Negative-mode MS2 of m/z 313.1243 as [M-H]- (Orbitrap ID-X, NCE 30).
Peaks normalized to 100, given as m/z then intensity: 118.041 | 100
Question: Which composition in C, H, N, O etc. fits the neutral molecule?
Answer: C15H18N6S
Question: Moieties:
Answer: benzene ring
Question: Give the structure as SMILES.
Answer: S=c1[nH]nc(Cn2nnc3ccccc32)n1C1CCCCC1
Question: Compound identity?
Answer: 5-(1H-1,2,3-benzotriazol-1-ylmethyl)-4-cyclohexyl-2,4-dihydro-3H-1,2,4-triazole-3-thione
